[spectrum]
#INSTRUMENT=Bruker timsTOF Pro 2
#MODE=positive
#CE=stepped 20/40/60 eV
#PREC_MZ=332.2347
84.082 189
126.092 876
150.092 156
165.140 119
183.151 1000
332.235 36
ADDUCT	[M+H]+
FORMULA	C19H29N3O2
SMILES	CC(=O)N(CC1CCCN1C(=O)c1cc(CC(C)C)c[nH]1)C1CC1
